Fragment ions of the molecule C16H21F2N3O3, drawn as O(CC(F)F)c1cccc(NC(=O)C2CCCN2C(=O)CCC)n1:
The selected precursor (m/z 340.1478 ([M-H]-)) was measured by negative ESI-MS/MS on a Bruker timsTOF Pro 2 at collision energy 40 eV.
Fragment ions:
BEGIN PEAKS
92.0142|4
133.0405|100
135.0192|3
153.0464|5
173.0528|4
206.0935|8
230.0941|25
250.0998|14
270.1067|23
END PEAKS
CCS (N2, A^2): 181.0
